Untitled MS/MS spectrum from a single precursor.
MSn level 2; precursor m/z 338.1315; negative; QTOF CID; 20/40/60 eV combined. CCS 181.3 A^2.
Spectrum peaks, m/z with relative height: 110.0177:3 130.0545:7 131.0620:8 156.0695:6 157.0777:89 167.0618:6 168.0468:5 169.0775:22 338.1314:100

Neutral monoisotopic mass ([M-H]-): 338.1315 + 1.0073 = 339.1388 Da
Taking C19H18FN3O2 from the 48 candidates at 10 ppm (+1.4 ppm error, RDBE 12).
Working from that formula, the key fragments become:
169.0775 C11H9N2-, loss of C8H8FNO2
168.0468 C8H7FNO2-, loss of C11H10N2
167.0618 C11H7N2-, loss of C8H10FNO2
156.0695 C10H8N2-, loss of C9H9FNO2
131.0620 C8H7N2-, loss of C11H10FNO2
The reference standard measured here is 2-[1-(3-fluoro-4-methoxybenzoyl)pyrrolidin-2-yl]-1H-1,3-benzodiazole, C19H18FN3O2, COc1ccc(C(=O)N2CCCC2c2nc3ccccc3[nH]2)cc1F.
